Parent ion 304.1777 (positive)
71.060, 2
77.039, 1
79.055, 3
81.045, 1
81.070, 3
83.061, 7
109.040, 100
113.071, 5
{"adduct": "[M+H]+", "candidate_formulas": "C10H24F3N5S (-0.1 ppm), C13H26N3O3P (-2.5 ppm), C15H21N5O2 (+3.0 ppm), C14H25NO6 (+7.4 ppm), C12H25N5O2S (-8.2 ppm); 15 CHNOPSFCl formulas within 10 ppm", "formula": "C15H21N5O2", "precursor_ion": "C15H22N5O2+", "smiles": "n1nc(CC)oc1CC1CCC(NC(=O)c2ccnn2C)C1", "name": "N-[(1S,3R)-3-[(5-ethyl-1,3,4-oxadiazol-2-yl)methyl]cyclopentyl]-1-methyl-1H-pyrazole-5-carboxamide", "instrument": "Bruker timsTOF Pro 2", "collision_energy": "60 eV", "ccs": "174.9"}
